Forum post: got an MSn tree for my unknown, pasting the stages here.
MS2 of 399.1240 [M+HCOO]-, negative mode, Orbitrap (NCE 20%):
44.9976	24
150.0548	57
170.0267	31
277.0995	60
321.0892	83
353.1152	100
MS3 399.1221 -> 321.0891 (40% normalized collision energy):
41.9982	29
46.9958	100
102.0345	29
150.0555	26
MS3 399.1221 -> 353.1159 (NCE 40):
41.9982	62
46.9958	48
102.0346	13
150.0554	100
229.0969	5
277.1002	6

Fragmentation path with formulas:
C17H23N2O7S- -(CH2O2)-> C16H21N2O5S-
formula	C16H22N2O5S
smiles	COC(=O)C(CCSC)NC(=O)CNC(=O)c1ccc(OC)cc1
